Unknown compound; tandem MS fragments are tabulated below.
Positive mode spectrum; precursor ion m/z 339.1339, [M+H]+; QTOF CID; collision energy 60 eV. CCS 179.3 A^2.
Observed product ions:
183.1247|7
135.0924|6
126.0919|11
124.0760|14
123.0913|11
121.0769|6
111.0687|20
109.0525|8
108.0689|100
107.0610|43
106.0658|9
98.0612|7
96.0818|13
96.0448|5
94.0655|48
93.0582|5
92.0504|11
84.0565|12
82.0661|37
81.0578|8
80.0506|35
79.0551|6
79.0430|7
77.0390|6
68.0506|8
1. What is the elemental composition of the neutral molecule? C14H19ClN6O2
2. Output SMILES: C(Cn1cc(Cl)cn1)C(=O)N1CC(OC)C(c2cn(C)nn2)C1
